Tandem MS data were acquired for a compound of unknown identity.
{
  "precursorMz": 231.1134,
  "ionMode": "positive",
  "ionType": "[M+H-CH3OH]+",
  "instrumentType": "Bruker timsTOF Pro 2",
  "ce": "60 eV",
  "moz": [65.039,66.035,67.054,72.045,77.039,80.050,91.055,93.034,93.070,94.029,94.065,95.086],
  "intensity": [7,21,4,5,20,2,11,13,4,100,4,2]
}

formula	C14H18N2O3
smiles	COC(=O)C1C2CCC(C2)C1NC(=O)c1ccc[nH]1
